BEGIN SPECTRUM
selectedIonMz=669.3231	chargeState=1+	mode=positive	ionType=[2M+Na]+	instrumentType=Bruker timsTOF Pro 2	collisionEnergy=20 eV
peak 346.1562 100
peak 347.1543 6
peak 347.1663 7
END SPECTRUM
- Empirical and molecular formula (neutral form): C16H25N3O2S
- Give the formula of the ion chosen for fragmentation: C32H50N6NaO4S2+
